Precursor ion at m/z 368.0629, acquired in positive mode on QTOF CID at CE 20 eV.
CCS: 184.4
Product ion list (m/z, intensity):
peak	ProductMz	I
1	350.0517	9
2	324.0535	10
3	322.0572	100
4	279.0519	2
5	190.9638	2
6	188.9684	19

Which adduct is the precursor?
[M+H]+
Formulas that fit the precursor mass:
C17H19ClNO2PS (-1.7 ppm), C16H17NO5S2 (+2.2 ppm), C9H17F3N3O5PS (-6.1 ppm), C17H13F3NO3P (-7.9 ppm); 140 CHNOPSFCl formulas within 10 ppm
What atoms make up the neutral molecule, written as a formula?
C16H17NO5S2
Q: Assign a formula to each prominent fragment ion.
350.0517 C16H16NO4S2+; 322.0572 C15H16NO3S2+; 188.9684 C6H5O3S2+
Index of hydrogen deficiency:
9
Any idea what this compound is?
3-[(5-methanesulfonylthiophen-2-yl)formamido]-2-methyl-2-phenylpropanoic acid
Canonical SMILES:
CC(CNC(=O)c1ccc(S(C)(=O)=O)s1)(C(=O)O)c1ccccc1
